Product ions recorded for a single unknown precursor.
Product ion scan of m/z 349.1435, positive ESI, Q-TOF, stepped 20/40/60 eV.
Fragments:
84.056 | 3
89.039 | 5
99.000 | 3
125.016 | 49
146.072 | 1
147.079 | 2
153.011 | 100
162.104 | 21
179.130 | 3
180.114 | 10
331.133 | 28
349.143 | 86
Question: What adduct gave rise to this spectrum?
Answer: [M+H]+
Question: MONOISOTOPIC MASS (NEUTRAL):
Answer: 348.1353
Question: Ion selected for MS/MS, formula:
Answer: C17H22ClN4O2+
Question: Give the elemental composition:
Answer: C17H21ClN4O2
Question: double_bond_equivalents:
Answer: 9
Question: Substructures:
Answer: amide, alcohol, benzene ring, aryl chloride
Question: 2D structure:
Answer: Cc1cc(Cl)ccc1C(=O)NCC1CC(c2nncn2C)CC1O
